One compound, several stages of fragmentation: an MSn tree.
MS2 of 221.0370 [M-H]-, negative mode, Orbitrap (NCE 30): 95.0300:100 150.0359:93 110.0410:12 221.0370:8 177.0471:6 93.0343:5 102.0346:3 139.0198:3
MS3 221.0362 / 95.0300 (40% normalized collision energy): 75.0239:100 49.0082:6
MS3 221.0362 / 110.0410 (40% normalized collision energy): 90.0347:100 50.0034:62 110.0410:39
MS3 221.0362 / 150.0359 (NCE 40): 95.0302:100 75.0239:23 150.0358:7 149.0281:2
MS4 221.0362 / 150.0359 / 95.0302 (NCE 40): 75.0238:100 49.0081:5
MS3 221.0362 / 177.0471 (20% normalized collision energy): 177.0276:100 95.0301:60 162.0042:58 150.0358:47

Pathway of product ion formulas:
C10H6FN2O3-, minus C4H2N2O3 gives C6H4F-
C10H6FN2O3-, minus CO2 gives C9H6FN2O-
Suggest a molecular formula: C10H7FN2O3. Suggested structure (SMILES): O=C(O)c1nn(-c2ccccc2F)cc1O.
